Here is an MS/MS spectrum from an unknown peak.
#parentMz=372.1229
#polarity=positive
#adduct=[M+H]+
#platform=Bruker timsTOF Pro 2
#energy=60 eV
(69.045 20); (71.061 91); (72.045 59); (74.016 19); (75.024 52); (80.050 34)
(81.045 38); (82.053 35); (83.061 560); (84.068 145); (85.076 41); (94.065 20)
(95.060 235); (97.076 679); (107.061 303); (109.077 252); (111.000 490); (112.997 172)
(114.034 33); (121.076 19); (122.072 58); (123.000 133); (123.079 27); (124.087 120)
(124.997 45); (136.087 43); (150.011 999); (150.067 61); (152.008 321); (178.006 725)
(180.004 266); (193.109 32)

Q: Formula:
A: C18H18ClN5O2
Q: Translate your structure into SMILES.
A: Cn1ccnc1C1CNCCN1C(=O)c1cc(-c2cccc(Cl)c2)no1
